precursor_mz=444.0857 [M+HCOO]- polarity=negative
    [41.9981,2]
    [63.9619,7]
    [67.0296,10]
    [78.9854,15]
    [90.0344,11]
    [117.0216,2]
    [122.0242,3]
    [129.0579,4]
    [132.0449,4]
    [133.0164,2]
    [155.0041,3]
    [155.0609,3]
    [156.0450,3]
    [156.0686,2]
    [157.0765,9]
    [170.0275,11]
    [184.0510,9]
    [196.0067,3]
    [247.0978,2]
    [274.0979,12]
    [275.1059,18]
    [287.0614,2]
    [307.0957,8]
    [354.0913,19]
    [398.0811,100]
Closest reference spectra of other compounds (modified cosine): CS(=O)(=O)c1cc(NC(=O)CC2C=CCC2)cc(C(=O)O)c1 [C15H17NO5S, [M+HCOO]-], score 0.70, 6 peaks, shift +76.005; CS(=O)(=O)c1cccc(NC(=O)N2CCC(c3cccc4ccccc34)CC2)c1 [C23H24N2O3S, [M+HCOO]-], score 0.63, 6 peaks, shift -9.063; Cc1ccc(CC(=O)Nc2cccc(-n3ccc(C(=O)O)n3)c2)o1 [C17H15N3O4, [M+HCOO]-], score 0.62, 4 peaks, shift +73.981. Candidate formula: C19H17N3O5S. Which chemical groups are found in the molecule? carboxylic acid, amide, sulfone, benzene ring, pyrazole. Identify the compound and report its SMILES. c1(Cn2cccn2)ccc(C(=O)Nc2cc(C(=O)O)cc(S(C)(=O)=O)c2)cc1. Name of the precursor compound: 3-methanesulfonyl-5-{4-[(1H-pyrazol-1-yl)methyl]benzamido}benzoic acid. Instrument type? Orbitrap ID-X. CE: merged NCE 15/20/60.
